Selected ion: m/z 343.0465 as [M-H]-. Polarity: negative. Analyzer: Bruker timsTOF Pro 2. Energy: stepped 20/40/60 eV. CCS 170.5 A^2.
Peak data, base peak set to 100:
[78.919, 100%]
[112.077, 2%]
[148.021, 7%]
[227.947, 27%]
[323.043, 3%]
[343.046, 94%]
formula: C14H18BrFN2O2
smiles: O=C(NCc1cc(F)ccc1Br)N1CCCC(CO)C1
name: N-[(2-bromo-5-fluorophenyl)methyl]-3-(hydroxymethyl)piperidine-1-carboxamide
